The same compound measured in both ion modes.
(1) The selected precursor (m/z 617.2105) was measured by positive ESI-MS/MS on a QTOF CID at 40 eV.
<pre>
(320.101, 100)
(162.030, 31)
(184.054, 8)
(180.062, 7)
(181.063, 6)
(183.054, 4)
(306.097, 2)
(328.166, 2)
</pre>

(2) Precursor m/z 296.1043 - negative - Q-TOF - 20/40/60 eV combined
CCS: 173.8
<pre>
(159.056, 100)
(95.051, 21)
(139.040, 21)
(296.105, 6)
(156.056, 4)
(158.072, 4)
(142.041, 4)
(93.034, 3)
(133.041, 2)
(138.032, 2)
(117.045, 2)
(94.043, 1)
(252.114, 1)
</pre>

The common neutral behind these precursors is 297.1106 from 617.2105 as [2M+Na]+; 297.1116 from 296.1043 as [M-H]-.
- Molecular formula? C16H15N3O3
- Fragment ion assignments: from the [2M+Na]+ precursor, 320.101 C16H15N3NaO3+
- What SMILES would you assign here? CC(=O)Nc1ccccc1-c1noc(-c2cc(C)oc2C)n1
- Compound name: N-{2-[5-(2,5-dimethylfuran-3-yl)-1,2,4-oxadiazol-3-yl]phenyl}acetamide
